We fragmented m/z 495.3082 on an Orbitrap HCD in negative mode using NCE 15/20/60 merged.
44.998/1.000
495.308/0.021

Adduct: [M+HCOO]-
Candidate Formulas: C25H42N2O5 (+1.4 ppm), C26H38N6O (-1.6 ppm), C23H47O6P (-2.3 ppm); 24 CHNOPSFCl formulas within 5 ppm
Formula: C26H38N6O
Precursor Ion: C27H39N6O3-
Smiles: CCCNc1cc(N2CCC(CCC(=O)NCCN3CCc4ccccc4C3)CC2)ncn1
Name: 3-{1-[6-(PROPYLAMINO)PYRIMIDIN-4-YL]PIPERIDIN-4-YL}-N-[2-(1,2,3,4-TETRAHYDROISOQUINOLIN-2-YL)ETHYL]PROPANAMIDE
